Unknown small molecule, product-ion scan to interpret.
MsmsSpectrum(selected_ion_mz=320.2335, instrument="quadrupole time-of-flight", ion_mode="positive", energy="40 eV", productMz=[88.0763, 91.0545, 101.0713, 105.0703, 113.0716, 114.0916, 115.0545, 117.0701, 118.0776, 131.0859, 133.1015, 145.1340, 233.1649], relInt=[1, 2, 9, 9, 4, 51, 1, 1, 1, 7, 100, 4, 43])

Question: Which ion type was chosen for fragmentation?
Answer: [M+H]+
Question: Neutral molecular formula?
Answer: C18H29N3O2
Question: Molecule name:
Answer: 1-[2-(3,5-dimethylphenyl)ethyl]-3-methyl-3-[2-(morpholin-4-yl)ethyl]urea
Question: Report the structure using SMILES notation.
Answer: Cc1cc(C)cc(CCNC(=O)N(C)CCN2CCOCC2)c1
